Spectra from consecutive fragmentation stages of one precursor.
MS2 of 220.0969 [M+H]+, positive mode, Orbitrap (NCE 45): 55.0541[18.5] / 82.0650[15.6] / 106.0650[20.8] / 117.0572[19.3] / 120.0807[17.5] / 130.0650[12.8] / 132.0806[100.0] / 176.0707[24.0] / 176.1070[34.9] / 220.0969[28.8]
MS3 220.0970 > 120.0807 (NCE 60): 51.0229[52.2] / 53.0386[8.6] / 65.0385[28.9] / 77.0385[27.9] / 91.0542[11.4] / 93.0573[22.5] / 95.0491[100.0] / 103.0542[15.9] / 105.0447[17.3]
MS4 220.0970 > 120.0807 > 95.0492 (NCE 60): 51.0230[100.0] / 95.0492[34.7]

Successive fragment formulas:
C12H14NO3+ -(C4H4O3)-> C8H10N+
Molecular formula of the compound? C12H13NO3. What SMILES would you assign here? C1CCN(c2ccc(C(=O)O)cc2)C(=O)C1.
